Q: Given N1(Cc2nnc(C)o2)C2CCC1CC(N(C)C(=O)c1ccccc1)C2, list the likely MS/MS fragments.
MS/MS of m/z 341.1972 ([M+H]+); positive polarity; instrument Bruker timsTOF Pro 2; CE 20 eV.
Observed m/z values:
82.065	168	C5H8N+
105.034	132	C7H5O+
176.108	999	C11H14NO+
257.165	749	C16H21N2O+
341.197	206	C19H25N4O2+
Collision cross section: 187.8
